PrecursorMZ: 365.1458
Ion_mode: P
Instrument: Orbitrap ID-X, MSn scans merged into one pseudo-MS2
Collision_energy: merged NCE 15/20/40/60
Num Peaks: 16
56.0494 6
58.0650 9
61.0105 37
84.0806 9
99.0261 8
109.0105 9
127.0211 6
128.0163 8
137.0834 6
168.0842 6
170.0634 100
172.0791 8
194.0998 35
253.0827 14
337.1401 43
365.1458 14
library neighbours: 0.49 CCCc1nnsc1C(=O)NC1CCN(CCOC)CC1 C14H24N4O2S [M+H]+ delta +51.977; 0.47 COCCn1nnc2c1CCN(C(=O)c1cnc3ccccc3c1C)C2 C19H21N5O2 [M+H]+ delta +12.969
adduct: [M+H]+
neutral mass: 364.1392
formula: C17H24N4OS2
diagnostic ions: 84.0806 = tetrahydropyridinium (piperidine type)
smiles: CCCc1nnsc1C(=O)NCCN1CCC(c2cccs2)CC1
